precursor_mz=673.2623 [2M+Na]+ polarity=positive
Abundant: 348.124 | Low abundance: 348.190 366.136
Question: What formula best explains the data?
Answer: C16H23NO4S
Question: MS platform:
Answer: Bruker timsTOF Pro 2
Question: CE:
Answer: 40 eV
Question: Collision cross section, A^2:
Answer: 265.8
